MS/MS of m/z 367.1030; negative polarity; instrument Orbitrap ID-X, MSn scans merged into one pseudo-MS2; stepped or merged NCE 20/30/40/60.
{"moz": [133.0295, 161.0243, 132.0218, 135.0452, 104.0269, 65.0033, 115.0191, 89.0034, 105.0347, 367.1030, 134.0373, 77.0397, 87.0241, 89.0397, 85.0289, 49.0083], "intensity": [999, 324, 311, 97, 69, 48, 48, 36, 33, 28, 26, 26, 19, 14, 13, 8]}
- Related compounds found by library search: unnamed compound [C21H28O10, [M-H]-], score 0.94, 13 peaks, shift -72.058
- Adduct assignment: [M-H]-
- Possible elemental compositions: C17H20O9 (-1.2 ppm), C10H20N6O7S (-3.1 ppm), C15H20ClF3N2O3 (-3.2 ppm); 62 CHNOPSFCl formulas within 5 ppm
- Anyone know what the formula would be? C17H20O9
- Determine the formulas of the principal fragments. 161.0243 C9H5O3-, 133.0295 C8H5O2-, 132.0218 C8H4O2-
- What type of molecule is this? Alcohols and polyols
- Which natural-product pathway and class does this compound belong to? Shikimates and Phenylpropanoids / Phenylpropanoids (C6-C3) / Cinnamic acids and derivatives
- Assigned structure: C(=CC(=O)OC1CC(O)(C(=O)OC)CC(O)C1O)c1ccc(O)c(O)c1
- Known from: Sinoadina racemosa, Chimarrhis turbinata and 16 more
